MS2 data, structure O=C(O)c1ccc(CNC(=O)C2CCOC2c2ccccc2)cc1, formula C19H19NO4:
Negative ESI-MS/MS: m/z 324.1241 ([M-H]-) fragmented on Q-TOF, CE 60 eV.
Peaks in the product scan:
strong (>30%): 162.0565 [C9H8NO2-] 119.0499 [C8H7O-] 117.0703 [C9H9-]
medium (5-30%): 84.0462 [C4H6NO-] 144.0453 [C9H6NO-] 77.0406 [C6H5-] 190.0876 [C11H12NO2-]
weak (<5%): 115.0542 [C9H7-]
